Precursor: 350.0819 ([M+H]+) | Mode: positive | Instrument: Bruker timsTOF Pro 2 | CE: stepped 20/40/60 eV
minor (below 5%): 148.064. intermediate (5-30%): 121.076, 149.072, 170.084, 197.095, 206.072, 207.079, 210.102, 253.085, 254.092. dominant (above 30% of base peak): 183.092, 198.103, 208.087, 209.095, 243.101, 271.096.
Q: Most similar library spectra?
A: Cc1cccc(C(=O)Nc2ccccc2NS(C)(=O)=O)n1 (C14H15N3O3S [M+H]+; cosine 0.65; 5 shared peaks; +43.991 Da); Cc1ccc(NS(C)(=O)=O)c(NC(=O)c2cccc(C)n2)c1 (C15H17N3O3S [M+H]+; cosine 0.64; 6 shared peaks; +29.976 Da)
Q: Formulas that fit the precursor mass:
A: C15H15N3O5S (+4.0 ppm), C18H11F4NO2 (+5.8 ppm), C9H18Cl2FN5O4 (+7.6 ppm), C16H16FN3OS2 (+7.9 ppm), C17H16ClNO5 (+8.4 ppm); 99 CHNOPSFCl formulas within 10 ppm
Q: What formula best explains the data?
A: C15H15N3O5S
Q: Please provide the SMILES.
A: OC(=O)c1cccc(C(=O)Nc2cc(C)ccc2NS(C)(=O)=O)n1
